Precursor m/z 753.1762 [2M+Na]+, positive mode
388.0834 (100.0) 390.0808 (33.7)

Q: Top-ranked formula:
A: C20H16ClN3O2
Q: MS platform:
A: Bruker timsTOF Pro 2
Q: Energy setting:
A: 40 eV
Q: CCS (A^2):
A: 261.1
